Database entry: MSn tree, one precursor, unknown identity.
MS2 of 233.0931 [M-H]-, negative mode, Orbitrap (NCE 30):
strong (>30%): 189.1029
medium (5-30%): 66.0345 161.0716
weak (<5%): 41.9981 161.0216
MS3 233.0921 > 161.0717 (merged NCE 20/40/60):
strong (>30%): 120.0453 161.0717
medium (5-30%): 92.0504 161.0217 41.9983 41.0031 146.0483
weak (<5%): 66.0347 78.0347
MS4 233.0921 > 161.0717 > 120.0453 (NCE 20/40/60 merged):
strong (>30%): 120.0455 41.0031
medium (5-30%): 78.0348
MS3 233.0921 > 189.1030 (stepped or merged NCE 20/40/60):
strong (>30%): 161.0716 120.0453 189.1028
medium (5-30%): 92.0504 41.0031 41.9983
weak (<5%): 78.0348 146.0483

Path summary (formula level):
C12H13N2O3- -(C3H4O2)-> C9H9N2O- -(C2H3N)-> C7H6NO-
C12H13N2O3- -(CO2)-> C11H13N2O-
What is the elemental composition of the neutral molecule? C12H14N2O3
Molecular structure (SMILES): C1(C)(NC(=O)c2cccc(C(=O)O)n2)CCC1
